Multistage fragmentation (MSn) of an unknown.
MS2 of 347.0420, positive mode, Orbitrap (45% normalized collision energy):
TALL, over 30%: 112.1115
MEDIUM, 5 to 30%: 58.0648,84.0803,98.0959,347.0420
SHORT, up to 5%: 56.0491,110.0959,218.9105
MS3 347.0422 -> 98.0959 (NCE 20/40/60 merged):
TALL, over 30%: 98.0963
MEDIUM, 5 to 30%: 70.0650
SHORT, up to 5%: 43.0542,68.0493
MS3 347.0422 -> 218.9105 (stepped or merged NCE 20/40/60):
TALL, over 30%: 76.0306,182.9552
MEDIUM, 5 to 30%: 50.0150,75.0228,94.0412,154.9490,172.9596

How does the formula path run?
C13H20BrN2O2S+ -(C7H8BrNO2S)-> C6H12N+
C13H20BrN2O2S+ -(C7H16N2)-> C6H4BrO2S+
Ionized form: [M+H]+
Molecular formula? C13H19BrN2O2S
What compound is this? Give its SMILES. CCN1CCCC1CNS(=O)(=O)c1ccc(Br)cc1
